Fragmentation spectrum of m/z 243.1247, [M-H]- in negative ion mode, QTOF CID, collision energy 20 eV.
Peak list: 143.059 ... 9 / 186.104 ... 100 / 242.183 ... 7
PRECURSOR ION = C13H15N4O-
FORMULA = C13H16N4O
SMILES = CNC(=O)NC(C)c1nc(-c2ccccc2)c[nH]1
